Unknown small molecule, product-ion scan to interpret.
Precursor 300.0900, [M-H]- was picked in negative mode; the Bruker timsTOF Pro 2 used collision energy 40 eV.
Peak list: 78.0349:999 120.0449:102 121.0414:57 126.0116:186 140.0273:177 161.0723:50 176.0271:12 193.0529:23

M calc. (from [M-H]-): 300.0900 + 1.0073 = 301.0973 Da
Mass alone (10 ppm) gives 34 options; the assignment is C16H16ClN3O, error -3.0 ppm, RDBE 10.
Formulas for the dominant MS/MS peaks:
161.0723 C9H9N2O-, loss of C7H6ClN
140.0273 C7H7ClN-, loss of C9H8N2O
126.0116 C6H5ClN-, loss of C10H10N2O
121.0414 C6H5N2O-, loss of C10H10ClN
120.0449 C7H6NO-, loss of C9H9ClN2
78.0349 C5H4N-, loss of C11H11ClN2O
Explained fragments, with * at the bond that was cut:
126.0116 *N(*)c1ccc(Cl)cc1
121.0414 *NC(=O)c1ccncc1
78.0349 *c1ccncc1
With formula C16H16ClN3O, the structure that explains the spectrum is O=C(NC1CCN(c2ccc(Cl)cc2)C1)c1ccncc1.
No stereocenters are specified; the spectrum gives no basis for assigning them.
